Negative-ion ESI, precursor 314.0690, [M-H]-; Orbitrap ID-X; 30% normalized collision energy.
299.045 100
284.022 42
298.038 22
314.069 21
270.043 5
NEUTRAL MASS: 315.0775
FORMULA: C16H14ClN3O2
FRAGMENTS: 299.045 C15H10ClN3O2-; 298.038 C15H9ClN3O2-; 284.022 C14H7ClN3O2-; 270.043 C14H9ClN3O-
RDBE: 11
NAME: Tyrphostin
SMILES: c12cc(OC)c(OC)cc1c(Nc1cccc(Cl)c1)ncn2
